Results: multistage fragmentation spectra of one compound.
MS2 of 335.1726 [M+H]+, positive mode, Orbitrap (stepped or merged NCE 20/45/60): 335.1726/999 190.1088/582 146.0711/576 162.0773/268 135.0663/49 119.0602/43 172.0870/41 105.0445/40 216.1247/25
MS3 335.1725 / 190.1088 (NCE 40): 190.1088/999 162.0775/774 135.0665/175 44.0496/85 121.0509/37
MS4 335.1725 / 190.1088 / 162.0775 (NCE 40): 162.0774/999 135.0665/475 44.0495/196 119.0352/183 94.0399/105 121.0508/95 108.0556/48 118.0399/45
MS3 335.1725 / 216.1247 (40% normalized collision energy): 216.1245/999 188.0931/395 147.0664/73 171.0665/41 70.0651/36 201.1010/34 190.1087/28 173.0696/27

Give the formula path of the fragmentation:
C17H19N8+, minus C8H7N3 gives C9H12N5+, minus C2H4 gives C7H8N5+
C17H19N8+, minus C6H5N3 gives C11H14N5+
formula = C17H18N8
smiles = CCn1cnc2c(N3CCN(c4ncccc4C#N)CC3)ncnc21
